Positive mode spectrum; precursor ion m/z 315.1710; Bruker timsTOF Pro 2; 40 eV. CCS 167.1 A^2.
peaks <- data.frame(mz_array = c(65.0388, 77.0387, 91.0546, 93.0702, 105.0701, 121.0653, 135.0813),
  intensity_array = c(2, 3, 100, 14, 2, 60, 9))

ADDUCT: [M+H]+
FORMULA: C18H22N2O3
GROUPS: methoxy; urea; benzene ring
NAME: 3-[2-(4-methoxyphenyl)ethyl]-1-[(2-methoxyphenyl)methyl]urea
SMILES: O(C)c1ccc(CCNC(=O)NCc2ccccc2OC)cc1
